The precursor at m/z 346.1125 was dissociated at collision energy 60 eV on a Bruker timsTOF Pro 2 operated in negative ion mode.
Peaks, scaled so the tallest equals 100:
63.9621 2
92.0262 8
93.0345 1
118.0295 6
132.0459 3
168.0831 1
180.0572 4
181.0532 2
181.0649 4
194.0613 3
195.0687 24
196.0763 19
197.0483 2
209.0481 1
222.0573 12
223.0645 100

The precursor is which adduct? [M-H]-. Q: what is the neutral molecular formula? C18H21NO4S. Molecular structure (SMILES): O(C)c1ccc(C(=O)Nc2cccc(CS(=O)(=O)C(C)C)c2)cc1.
